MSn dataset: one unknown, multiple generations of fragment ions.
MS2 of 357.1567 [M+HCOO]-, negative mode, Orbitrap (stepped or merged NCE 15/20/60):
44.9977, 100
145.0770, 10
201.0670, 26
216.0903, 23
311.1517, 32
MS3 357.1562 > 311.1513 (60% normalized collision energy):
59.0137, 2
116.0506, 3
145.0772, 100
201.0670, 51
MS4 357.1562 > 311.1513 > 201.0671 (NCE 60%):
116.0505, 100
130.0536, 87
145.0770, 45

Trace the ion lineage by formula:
C18H21N4O4- -(CH2O2)-> C17H19N4O2- -(C6H10N2)-> C11H9N2O2-
- what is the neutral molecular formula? C17H20N4O2
- Top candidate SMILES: CC(=O)Nc1c(OCc2cncn2C)n(C)c2c(C)cccc12
